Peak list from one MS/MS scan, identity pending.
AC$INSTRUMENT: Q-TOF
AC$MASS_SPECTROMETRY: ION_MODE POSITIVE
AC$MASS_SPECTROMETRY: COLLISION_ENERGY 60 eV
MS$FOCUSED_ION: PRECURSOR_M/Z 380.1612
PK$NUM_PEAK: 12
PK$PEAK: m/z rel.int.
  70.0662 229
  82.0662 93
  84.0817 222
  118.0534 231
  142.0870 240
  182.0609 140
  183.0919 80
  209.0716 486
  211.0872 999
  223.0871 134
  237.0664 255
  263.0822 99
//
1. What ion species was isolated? [M+H]+
2. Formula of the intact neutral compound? C21H21N3O4
3. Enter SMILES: COC(=O)N1CCCC(C(=O)Nc2ccc(-c3nc4ccccc4o3)cc2)C1
4. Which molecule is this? methyl 3-{[4-(1,3-benzoxazol-2-yl)phenyl]carbamoyl}piperidine-1-carboxylate
